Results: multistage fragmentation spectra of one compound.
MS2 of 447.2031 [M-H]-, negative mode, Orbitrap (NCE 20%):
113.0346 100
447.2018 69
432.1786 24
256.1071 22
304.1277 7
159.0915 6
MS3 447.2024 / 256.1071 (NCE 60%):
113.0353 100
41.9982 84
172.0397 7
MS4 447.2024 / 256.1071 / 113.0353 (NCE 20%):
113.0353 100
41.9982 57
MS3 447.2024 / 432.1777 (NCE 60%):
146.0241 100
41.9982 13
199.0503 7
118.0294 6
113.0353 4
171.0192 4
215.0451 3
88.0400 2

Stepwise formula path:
C25H27N4O4-, minus C11H13NO2 gives C14H14N3O2-, minus C10H9N gives C4H5N2O2-
C25H27N4O4-, minus CH3 gives C24H24N4O4-
1. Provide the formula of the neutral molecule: C25H28N4O4
2. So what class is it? Organic acids and derivatives > Carboxylic acids and derivatives
3. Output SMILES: COc1ccc(OC)c2c1cc(C(=O)NC(C)C(=O)NCCc1c[nH]c3ccccc13)n2C
4. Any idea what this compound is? N-((2S)-1-((2-(1H-indol-3-yl)ethyl)amino)-1-oxopropan-2-yl)-4,7-dimethoxy-1-methyl-1H-indole-2-carboxamide
